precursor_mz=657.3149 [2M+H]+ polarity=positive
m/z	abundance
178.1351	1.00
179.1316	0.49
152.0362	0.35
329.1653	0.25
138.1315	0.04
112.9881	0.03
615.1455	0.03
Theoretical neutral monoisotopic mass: 328.1535. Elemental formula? C17H20N4O3. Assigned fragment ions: 178.1351 C10H16N3+, 152.0362 C7H6NO3+. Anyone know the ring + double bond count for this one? 10. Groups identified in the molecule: amide, methoxy, pyridine, piperazine. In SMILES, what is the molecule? COc1cc(=O)[nH]cc1C(=O)N1CCN(c2cnccc2C)CC1. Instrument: Bruker timsTOF Pro 2. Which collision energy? 60 eV. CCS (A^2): 222.4.
